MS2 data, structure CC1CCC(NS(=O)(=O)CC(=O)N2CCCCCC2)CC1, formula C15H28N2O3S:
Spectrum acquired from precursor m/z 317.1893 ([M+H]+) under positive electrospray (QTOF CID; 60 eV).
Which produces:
81.0709	8%
83.0862	18%
84.0817	6%
97.1017	4%
98.0971	100%
112.1128	54%
126.0923	38%
140.1075	4%
CCS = 176.4
